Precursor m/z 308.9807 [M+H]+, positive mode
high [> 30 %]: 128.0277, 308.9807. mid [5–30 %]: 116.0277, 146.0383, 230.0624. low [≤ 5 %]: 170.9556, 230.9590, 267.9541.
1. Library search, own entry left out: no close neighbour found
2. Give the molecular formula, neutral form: C11H9BrN4S
3. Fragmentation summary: 230.0624 C11H10N4S+; 128.0277 C4H6N3S+; 116.0277 C3H6N3S+
4. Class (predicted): Thioethers / Aryl thioethers
5. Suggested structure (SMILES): Cc1nnc2n1N=C(c1ccc(Br)cc1)CS2
6. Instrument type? Orbitrap ID-X
7. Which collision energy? NCE 20
